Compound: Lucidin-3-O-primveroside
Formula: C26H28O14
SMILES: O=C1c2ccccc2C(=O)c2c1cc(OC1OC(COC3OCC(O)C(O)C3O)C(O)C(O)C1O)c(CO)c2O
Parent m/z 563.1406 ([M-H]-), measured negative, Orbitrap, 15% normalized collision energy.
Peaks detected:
265.0492=6  269.0440=100  311.0544=7.
